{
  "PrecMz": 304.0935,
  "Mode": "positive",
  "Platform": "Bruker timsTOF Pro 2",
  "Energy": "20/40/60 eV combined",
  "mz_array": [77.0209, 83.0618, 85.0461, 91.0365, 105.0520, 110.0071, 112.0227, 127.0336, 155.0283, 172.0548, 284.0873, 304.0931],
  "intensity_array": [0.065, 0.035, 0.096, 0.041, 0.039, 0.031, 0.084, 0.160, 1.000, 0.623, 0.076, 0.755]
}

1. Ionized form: [M+H]+
2. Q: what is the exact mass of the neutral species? 303.0853
3. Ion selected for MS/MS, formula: C12H16F2N3O2S+
4. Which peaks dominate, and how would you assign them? 284.0873 C12H15FN3O2S+, 105.0520 C5H7F2+, 91.0365 C4H5F2+, 85.0461 C5H6F+, 77.0209 C3H3F2+
5. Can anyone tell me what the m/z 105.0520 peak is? C5H7F2+
6. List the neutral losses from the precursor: FH (hydrogen fluoride) to 284.0873
7. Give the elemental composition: C12H15F2N3O2S
8. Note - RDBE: 6
9. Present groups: amide, thiazole
10. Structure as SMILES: Cc1nc(CNC(=O)CC2CC(F)(F)C2)sc1C(N)=O
